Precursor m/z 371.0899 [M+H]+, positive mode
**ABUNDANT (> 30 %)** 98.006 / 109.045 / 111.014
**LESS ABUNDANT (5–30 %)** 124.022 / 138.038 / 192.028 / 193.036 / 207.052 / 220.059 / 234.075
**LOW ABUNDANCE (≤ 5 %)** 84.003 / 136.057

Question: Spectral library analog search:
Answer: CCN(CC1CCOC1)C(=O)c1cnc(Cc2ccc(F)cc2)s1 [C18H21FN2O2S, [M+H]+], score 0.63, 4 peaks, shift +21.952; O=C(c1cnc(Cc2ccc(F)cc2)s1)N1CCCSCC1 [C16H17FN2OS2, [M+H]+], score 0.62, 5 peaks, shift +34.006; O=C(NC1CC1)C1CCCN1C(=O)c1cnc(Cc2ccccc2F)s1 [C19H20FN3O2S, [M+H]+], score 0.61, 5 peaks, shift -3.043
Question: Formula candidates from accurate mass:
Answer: C16H19FN2O3S2 (+1.4 ppm), C21H13F3O3 (+2.6 ppm), C15H24ClFO3S2 (-3.6 ppm); 161 CHNOPSFCl formulas within 10 ppm
Question: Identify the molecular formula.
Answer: C16H19FN2O3S2
Question: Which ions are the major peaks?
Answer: 192.028 C10H7FNS+, 109.045 C7H6F+, 98.006 C4H4NS+
Question: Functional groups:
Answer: amide, sulfone, benzene ring, thiazole, aryl fluoride
Question: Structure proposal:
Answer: C(C)(CS(=O)(=O)CC)NC(=O)c1cnc(Cc2ccc(F)cc2)s1
Question: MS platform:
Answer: Bruker timsTOF Pro 2
Question: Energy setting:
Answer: 60 eV
Question: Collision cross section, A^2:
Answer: 189.6
